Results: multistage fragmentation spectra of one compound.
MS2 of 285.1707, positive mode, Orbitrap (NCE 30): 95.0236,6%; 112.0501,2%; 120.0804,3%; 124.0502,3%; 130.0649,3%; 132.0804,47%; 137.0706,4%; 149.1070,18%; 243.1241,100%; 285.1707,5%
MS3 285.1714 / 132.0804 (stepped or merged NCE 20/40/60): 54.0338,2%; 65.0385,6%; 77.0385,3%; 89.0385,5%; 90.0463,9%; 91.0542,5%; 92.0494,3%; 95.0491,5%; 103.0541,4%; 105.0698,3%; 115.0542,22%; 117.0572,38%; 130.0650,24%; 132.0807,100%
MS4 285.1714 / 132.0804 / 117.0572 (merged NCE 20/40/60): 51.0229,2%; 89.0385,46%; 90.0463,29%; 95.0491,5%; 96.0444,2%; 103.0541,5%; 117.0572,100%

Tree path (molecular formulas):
C16H21N4O+, minus C7H11N3O gives C9H10N+, minus CH3 gives C8H7N+
1. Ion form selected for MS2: [M+H]+
2. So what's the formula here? C16H20N4O
3. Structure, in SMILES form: CC(C)n1nccc1C(=O)N1CCCC1c1cccnc1
